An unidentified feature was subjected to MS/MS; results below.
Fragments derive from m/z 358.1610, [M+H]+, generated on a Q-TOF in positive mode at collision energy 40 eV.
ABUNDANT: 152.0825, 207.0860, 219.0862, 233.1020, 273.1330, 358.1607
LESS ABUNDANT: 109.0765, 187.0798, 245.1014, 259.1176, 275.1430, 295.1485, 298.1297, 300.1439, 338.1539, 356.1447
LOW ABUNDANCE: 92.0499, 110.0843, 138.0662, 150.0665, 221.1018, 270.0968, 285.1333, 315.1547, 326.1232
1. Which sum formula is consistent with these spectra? C14H18F3N7O
2. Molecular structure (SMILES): CN(C)c1cc(C(F)(F)F)nc(N2CCCC(c3nc(=O)[nH][nH]3)C2)n1
